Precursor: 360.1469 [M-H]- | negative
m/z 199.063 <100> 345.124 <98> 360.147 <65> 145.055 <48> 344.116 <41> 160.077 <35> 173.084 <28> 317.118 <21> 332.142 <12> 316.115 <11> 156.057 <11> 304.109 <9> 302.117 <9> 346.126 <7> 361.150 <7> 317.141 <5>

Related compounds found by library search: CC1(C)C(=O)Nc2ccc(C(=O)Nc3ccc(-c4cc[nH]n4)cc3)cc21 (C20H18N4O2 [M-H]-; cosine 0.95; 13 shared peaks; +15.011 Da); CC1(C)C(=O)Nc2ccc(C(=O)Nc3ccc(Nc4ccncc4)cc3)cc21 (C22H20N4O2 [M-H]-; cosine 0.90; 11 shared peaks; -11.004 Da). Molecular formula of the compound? C20H19N5O2. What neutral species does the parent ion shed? CH3 (a methyl radical) to 345.124, N2 (nitrogen) to 332.142. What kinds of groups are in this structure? amide; lactam; benzene ring. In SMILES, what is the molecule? Cc1n[nH]c(-c2ccc(NC(=O)c3ccc4c(c3)C(C)(C)C(=O)N4)cc2)n1. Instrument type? Bruker timsTOF Pro 2. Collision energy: 40 eV. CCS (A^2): 201.2.
